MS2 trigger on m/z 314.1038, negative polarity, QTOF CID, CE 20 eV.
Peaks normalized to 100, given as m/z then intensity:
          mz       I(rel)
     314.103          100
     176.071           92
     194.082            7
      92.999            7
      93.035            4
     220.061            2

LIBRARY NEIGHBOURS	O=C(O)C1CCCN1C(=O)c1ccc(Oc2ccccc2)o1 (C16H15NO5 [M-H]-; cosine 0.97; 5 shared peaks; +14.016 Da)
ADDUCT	[M-H]-
NEUTRAL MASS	315.1107
CANDIDATE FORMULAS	C17H17NO5 (+1.3 ppm), C11H23Cl2N3O3 (-1.8 ppm), C11H22ClNO7 (+8.2 ppm), C13H13N7O3 (+9.8 ppm); 47 CHNOPSFCl formulas within 10 ppm
FORMULA	C17H17NO5
FRAGMENTS	194.082 C10H12NO3-; 176.071 C10H10NO2-; 92.999 C5HO2-
GROUPS	carboxylic acid, amide, benzene ring, piperidine, furan
SMILES	c1(Oc2ccc(C(=O)N3CCCCC3C(=O)O)o2)ccccc1
